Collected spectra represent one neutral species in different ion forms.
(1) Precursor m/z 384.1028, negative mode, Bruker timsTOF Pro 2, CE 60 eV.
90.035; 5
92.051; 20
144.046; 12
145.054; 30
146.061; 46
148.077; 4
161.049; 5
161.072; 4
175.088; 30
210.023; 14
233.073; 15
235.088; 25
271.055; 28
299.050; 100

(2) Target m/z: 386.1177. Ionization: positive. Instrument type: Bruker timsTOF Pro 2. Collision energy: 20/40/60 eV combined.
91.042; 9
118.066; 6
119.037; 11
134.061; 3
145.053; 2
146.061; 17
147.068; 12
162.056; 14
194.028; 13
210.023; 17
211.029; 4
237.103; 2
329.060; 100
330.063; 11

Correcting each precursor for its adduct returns 385.1101 from 384.1028 as [M-H]-; 385.1104 from 386.1177 as [M+H]+.
Question: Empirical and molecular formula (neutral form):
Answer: C19H19N3O4S
Question: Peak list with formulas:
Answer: from the [M+H]+ precursor, 329.060 C16H13N2O4S+, 210.023 C9H8NO3S+, 194.028 C9H8NO2S+, 147.068 C9H9NO+, 146.061 C9H8NO+
Question: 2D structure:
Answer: O=C1CCc2cc(S(=O)(=O)Nc3cccc(C(=O)NC4CC4)c3)ccc2N1
